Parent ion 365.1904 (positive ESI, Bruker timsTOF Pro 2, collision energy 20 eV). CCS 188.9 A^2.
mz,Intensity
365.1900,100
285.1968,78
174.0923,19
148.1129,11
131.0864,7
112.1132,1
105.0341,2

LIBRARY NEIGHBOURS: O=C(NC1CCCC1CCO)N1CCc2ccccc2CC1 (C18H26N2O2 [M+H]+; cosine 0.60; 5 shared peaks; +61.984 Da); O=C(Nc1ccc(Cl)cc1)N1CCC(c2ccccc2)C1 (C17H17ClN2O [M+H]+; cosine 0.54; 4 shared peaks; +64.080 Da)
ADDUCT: [M+H]+
CANDIDATE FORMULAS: C19H28N2O3S (+2.9 ppm), C15H28N2O8 (-4.0 ppm), C14H28F4N2O2S (+6.5 ppm), C16H24N6O4 (-7.6 ppm), C15H30ClN4O2P (+10.0 ppm); 55 CHNOPSFCl formulas within 10 ppm
FORMULA: C19H28N2O3S
FRAGMENTS: 285.1968 C18H25N2O+, 174.0923 C11H12NO+, 148.1129 C10H14N+, 131.0864 C10H11+
GROUPS: sulfone, urea, benzene ring, pyrrolidine
SMILES: CS(=O)(=O)C1(CNC(=O)N2CCC(c3ccccc3)C2)CCCCC1
NAME: N-[(1-methanesulfonylcyclohexyl)methyl]-3-phenylpyrrolidine-1-carboxamide
